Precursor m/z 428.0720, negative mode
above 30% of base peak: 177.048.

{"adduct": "[M-H]-", "candidate_formulas": "C18H18F3N3O2S2 (+0.1 ppm), C15H22ClF6NS2 (+1.5 ppm), C25H17Cl2N3 (-1.6 ppm), C13H13F2N9O4S (+3.1 ppm); 134 CHNOPSFCl formulas within 5 ppm", "formula": "C18H18F3N3O2S2", "smiles": "Cc1nn(CCNS(=O)(=O)c2cccc(C(F)(F)F)c2)c(C)c1-c1ccsc1", "instrument": "Orbitrap ID-X", "collision_energy": "60% (normalized)"}
